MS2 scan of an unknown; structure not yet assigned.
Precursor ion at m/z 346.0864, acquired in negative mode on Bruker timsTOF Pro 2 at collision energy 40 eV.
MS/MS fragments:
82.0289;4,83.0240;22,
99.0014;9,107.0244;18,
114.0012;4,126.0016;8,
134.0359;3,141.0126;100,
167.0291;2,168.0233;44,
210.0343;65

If [M-H]- is correct, the neutral compound is 346.0864 + 1.0073 = 347.0937 Da.
Considering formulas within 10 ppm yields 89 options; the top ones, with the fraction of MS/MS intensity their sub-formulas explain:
C16H17N3O4S -0.9 ppm, 100%
C14H11F2N7O2 -1.6 ppm, 100%
C11H18ClN7O2S +1.6 ppm, 100%
Coverage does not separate C16H17N3O4S from C14H11F2N7O2; the formula is C16H17N3O4S (-0.9 ppm, RDBE 10).
My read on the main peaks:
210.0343 C8H8N3O2S-, loss of C8H8O2
168.0233 C6H6N3OS-, loss of C10H10O3
141.0126 C5H5N2OS-, loss of C11H11NO3
126.0016 C5H4NOS-, loss of C11H12N2O3
99.0014 C3H3N2S-, loss of C13H13NO4
Assign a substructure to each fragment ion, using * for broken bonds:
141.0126 *c1csc(NC(C)=O)n1
99.0014 *Nc1nc(*)cs1
Name: N-[4-(8-methoxy-2,3,4,5-tetrahydro-1,4-benzoxazepine-4-carbonyl)-1,3-thiazol-2-yl]acetamide; Formula: C16H17N3O4S; SMILES: CC(=O)Nc1nc(C(=O)N2CCOc3cc(OC)ccc3C2)cs1
